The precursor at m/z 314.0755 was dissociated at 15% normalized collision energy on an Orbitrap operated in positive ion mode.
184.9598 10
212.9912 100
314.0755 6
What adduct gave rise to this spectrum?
[M+H]+
Mass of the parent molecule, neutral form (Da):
313.0677
Assigned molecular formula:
C14H20BrNO2
Assigned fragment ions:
212.9912 C9H10BrO+; 184.9598 C7H6BrO+
Substructure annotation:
secondary amine; benzene ring; aryl bromide
Structure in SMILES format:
CCOc1ccc(CNCC2CCCO2)cc1Br
